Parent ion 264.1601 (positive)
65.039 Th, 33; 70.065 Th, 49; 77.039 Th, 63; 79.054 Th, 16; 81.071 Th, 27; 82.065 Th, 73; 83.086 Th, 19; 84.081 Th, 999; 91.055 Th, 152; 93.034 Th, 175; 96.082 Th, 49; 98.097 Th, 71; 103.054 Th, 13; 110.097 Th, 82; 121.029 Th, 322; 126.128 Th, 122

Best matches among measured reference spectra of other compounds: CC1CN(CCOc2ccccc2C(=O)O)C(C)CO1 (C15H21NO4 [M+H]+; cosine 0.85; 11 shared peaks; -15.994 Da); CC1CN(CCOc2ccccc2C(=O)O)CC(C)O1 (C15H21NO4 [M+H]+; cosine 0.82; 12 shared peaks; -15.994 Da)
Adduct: [M+H]+
Formulas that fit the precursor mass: C15H21NO3 (+2.6 ppm), C9H22N5O2P (+6.5 ppm), C13H18FN5 (-6.8 ppm), C8H18FN7O2 (+8.4 ppm); 8 CHNOPSFCl formulas within 10 ppm
Predicted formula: C15H21NO3
Elemental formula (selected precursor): C15H22NO3+
What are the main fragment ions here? 126.128 C8H16N+; 121.029 C7H5O2+; 93.034 C6H5O+; 91.055 C7H7+; 84.081 C5H10N+
Title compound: 2-[2-(2-methylpiperidin-1-yl)ethoxy]benzoic acid
Structure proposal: CC1CCCCN1CCOc1ccccc1C(=O)O
Instrument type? Bruker timsTOF Pro 2
Collision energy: 60 eV
CCS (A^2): 157.4
